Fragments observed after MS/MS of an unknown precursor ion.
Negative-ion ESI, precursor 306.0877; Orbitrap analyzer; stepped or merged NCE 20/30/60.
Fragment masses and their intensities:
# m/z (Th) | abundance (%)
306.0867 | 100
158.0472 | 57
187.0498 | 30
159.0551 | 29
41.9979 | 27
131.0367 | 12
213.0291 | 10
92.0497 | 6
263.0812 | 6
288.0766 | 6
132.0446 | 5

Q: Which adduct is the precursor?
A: [M-H]-
Q: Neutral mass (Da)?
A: 307.0957
Q: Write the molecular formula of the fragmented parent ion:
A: C17H12N3O3-
Q: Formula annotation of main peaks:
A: 187.0498 C10H7N2O2-, 159.0551 C9H7N2O-, 158.0472 C9H6N2O-
Q: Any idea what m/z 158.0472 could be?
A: C9H6N2O-
Q: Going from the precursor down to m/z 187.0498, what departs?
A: C7H5NO
Q: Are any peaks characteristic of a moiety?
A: 41.9979 = cyanate
Q: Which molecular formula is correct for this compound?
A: C17H13N3O3
Q: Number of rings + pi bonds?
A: 13
Q: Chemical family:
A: Benzene and substituted derivatives / Anilides
Q: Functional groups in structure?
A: amide; aniline nitrogen; benzene ring; pyridine
Q: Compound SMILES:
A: Nc1nc2cc3c(cc2cc1C(=O)Nc1ccccc1)OCO3
Q: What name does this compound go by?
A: 6-amino-N-phenyl[1,3]dioxolo[4,5-g]quinoline-7-carboxamide
